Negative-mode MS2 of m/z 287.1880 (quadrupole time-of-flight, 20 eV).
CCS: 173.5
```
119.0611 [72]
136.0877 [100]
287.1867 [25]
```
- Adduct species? [M-H]-
- Formula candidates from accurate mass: C16H24N4O (+0.9 ppm), C14H29N2O2P (-4.8 ppm), C15H28O5 (+5.6 ppm); 8 CHNOPSFCl formulas within 10 ppm
- Which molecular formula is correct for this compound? C16H24N4O
- Parent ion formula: C16H23N4O-
- Assign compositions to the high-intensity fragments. 136.0877 C7H10N3-; 119.0611 C7H7N2-
- Hydrogen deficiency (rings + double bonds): 7
- State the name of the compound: 3-{spiro[2.5]octan-1-yl}-1-(4,5,6,7-tetrahydro-1H-indazol-7-yl)urea
- Molecular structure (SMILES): O=C(NC1CCCc2cn[nH]c21)NC1CC12CCCCC2
